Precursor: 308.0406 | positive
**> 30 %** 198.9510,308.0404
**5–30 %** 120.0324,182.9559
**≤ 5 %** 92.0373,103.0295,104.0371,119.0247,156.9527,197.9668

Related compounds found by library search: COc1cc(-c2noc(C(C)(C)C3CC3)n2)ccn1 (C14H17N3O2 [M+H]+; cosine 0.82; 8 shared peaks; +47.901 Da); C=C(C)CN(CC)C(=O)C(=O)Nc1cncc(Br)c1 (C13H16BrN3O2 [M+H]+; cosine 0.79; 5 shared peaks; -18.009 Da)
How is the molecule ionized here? [M+H]+
What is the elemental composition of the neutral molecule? C13H14BrN3O
Groups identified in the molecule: pyridine; aryl bromide
SMILES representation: CC1CCCC1c1nc(-c2cncc(Br)c2)no1
Instrument: Bruker timsTOF Pro 2
Collision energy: stepped 20/40/60 eV
